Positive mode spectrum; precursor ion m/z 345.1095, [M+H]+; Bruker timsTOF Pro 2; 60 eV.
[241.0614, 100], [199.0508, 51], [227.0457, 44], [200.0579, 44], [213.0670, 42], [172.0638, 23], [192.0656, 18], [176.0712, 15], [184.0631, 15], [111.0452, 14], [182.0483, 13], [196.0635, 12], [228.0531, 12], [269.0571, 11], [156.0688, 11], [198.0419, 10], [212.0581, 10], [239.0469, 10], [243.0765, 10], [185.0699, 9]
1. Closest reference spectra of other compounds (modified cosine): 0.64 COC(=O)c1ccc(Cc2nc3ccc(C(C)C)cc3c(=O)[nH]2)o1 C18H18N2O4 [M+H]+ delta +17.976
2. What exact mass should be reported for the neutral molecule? 344.1008
3. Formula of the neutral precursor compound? C17H16N2O6
4. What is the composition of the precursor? C17H17N2O6+
5. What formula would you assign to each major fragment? 269.0571 C14H9N2O4+, 241.0614 C13H9N2O3+, 199.0508 C11H7N2O2+, 172.0638 C10H8N2O+, 111.0452 C6H7O2+
6. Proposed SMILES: COC(=O)c1ccc(Cc2nc3cc(OC)c(OC)cc3c(=O)[nH]2)o1
